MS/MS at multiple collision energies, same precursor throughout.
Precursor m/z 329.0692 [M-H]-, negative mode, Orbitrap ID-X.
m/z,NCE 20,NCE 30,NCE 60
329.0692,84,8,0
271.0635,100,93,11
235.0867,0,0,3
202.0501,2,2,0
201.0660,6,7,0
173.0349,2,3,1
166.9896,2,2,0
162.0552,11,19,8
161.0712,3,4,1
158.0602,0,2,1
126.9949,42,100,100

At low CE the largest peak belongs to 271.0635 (C15H12ClN2O-); by high CE, 126.9949 (C6H4ClO-) is largest.
formula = C17H15ClN2O3
smiles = O=C(COc1ccc(Cl)cc1)Nc1ccc2c(c1)CCC(=O)N2
